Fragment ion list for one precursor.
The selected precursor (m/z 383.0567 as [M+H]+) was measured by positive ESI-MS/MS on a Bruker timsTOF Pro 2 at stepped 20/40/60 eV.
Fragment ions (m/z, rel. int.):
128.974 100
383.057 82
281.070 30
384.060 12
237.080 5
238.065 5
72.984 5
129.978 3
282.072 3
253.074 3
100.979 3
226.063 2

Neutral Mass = 382.0487
Precursor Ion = C17H17Cl2N2O4+
Fragments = 281.070 C13H14ClN2O3+, 238.065 C12H13ClNO2+, 237.080 C12H14ClN2O+, 128.974 C5H2ClO2+, 72.984 C3H2Cl+
Formula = C17H16Cl2N2O4
Rdbe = 10
Groups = amide, piperidine, pyrrolidine, furan, aryl chloride
Smiles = C(=O)(c1ccc(Cl)o1)N1CCCC2CN(C(=O)c3ccc(Cl)o3)CC21
